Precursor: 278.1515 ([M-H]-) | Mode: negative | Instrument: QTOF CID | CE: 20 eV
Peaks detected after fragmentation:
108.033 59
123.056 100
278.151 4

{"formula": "C14H21N3O3", "smiles": "CCC1(NC(=O)Nc2cccnc2OC)CCOCC1", "name": "3-(4-ethyloxan-4-yl)-1-(2-methoxypyridin-3-yl)urea"}
